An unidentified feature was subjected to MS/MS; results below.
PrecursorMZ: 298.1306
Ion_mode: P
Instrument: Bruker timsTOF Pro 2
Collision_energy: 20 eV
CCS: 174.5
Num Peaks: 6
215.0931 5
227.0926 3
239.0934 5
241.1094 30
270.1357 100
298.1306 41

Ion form [M+H]+; neutral M computed as 298.1306 - 1.0073 = 297.1233.
Of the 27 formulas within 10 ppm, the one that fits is C15H15N5O2 (+2.5 ppm, RDBE 11).
Subformula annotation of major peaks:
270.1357 C14H16N5O+, loss of carbon monoxide (CO)
241.1094 C13H13N4O+, loss of C2H3NO
239.0934 C13H11N4O+, loss of C2H5NO
227.0926 C12H11N4O+, loss of C3H5NO
215.0931 C11H11N4O+, loss of C4H5NO
Bond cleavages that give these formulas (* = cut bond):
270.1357 *CN(CCN*)c1ccc(NC(=O)c2ccccn2)cn1
215.0931 *N(*)c1ccc(NC(=O)c2ccccn2)cn1
Result: N-[6-(3-oxopiperazin-1-yl)pyridin-3-yl]pyridine-2-carboxamide | C15H15N5O2 | O=C1CN(c2ccc(NC(=O)c3ccccn3)cn2)CCN1
